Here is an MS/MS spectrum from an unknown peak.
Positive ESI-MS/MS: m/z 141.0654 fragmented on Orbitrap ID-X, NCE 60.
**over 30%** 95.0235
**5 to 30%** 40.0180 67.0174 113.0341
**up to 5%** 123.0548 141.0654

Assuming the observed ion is [M+H]+, M is 141.0654 - 1.0073 = 140.0581 Da.
Result: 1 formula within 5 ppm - C6H8N2O2, -3.2 ppm, RDBE 4.
Diagnostic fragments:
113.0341 C4H5N2O2+, loss of ethylene (C2H4)
95.0235 C4H3N2O+, loss of C2H6O
Fragments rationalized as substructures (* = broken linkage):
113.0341 *n1ccc(C(=O)O)n1
95.0235 *C(=O)c1ccn(*)n1
Confirmed: CCn1ccc(C(=O)O)n1 (C6H8N2O2).
